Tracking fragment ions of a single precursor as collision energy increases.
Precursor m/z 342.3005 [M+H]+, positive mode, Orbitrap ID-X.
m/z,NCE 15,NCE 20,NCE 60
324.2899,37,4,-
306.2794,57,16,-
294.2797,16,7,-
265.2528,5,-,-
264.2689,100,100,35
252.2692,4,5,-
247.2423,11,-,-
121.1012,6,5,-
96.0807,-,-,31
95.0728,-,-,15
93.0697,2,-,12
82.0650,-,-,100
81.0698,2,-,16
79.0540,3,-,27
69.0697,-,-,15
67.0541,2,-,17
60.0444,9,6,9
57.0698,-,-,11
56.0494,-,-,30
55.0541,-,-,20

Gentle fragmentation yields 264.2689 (C18H34N+) as the main ion, while stronger fragmentation makes 82.0650 (C5H8N+) the main ion.
Question: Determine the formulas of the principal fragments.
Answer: 324.2899 C20H38NO2+; 306.2794 C20H36NO+; 294.2797 C19H36NO+; 264.2689 C18H34N+; 247.2423 C18H31+; 96.0807 C6H10N+; 95.0728 C6H9N+; 93.0697 C7H9+
Question: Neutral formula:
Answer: C20H39NO3
Question: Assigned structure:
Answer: C(O)C(NC(C)=O)C(O)C=CCCCCCCCCCCCCC
Question: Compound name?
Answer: N-acetylsphingosine
